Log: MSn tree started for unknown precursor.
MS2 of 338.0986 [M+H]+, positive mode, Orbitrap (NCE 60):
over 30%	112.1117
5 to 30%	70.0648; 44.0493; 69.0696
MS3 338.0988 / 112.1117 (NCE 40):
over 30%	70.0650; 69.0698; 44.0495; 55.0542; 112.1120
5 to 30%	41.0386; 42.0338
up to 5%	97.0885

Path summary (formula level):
C15H20N3O2S2+, minus C8H6N2O2S2 gives C7H14N+
1. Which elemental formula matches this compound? C15H19N3O2S2
2. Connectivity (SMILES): CC1CCN(Cc2nnc(SCC(=O)c3cccs3)o2)CC1
3. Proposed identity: 2-({5-[(4-methyl-1-piperidinyl)methyl]-1,3,4-oxadiazol-2-yl}sulfanyl)-1-(2-thienyl)ethanone
